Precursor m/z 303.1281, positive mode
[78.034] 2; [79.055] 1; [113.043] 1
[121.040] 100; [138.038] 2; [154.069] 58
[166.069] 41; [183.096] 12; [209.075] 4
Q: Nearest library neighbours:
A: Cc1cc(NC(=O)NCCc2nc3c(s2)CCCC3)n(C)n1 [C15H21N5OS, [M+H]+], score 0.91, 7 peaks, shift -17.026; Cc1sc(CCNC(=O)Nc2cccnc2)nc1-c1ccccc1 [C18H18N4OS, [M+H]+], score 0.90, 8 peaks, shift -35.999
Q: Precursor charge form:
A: [M+H]+
Q: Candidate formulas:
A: C15H18N4OS (+2.3 ppm), C9H21Cl2FN6 (+6.4 ppm), C9H23ClN4O3S (+9.5 ppm); 40 CHNOPSFCl formulas within 10 ppm
Q: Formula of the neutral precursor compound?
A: C15H18N4OS
Q: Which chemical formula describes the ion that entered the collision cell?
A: C15H19N4OS+
Q: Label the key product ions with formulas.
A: 166.069 C9H12NS+; 154.069 C8H12NS+; 121.040 C6H5N2O+
Q: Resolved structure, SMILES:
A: O=C(NCCc1nc2c(s1)CCCC2)Nc1cccnc1
Q: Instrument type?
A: Bruker timsTOF Pro 2
Q: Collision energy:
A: 40 eV
Q: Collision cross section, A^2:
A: 174.3
